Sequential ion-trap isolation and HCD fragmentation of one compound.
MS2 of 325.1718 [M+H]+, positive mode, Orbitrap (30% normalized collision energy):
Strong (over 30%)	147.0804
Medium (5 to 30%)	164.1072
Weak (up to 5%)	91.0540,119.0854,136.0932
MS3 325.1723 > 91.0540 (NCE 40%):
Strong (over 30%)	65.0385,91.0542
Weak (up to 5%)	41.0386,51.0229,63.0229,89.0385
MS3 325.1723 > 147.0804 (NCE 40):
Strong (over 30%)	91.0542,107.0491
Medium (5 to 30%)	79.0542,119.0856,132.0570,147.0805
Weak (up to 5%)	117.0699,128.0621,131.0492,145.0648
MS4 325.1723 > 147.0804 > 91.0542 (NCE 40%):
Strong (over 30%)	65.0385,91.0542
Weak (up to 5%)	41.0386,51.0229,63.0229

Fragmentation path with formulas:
C17H23F2N2O2+ -(C10H16F2N2O2)-> C7H7+
C17H23F2N2O2+ -(C7H12F2N2O)-> C10H11O+ -(C3H4O)-> C7H7+
{"formula": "C17H22F2N2O2", "smiles": "O=C(NCC1CCOc2ccccc21)NC1CCC(F)(F)CC1"}
